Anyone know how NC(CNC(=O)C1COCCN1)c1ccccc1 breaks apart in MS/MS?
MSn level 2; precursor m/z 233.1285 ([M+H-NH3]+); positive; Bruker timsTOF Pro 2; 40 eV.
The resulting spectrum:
strong (>30%): 86.061 103.055 120.082
medium (5-30%): 77.039 105.070 132.081
weak (<5%): 91.055 93.071 116.050 117.058 134.096 148.097
CCS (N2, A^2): 151.5
